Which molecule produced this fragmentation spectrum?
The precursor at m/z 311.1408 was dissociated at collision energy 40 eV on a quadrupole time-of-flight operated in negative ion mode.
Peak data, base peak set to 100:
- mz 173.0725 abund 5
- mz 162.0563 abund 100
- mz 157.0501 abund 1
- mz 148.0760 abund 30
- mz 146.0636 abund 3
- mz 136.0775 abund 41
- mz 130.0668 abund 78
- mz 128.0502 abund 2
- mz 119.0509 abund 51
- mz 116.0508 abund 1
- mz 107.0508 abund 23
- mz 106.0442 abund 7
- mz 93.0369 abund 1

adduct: [M-H]-
formula: C18H20N2O3
smiles: O=C(NCCc1cccc(O)c1)NC1c2ccccc2CC1O
name: 3-[(1S,2R)-2-hydroxy-2,3-dihydro-1H-inden-1-yl]-1-[2-(3-hydroxyphenyl)ethyl]urea
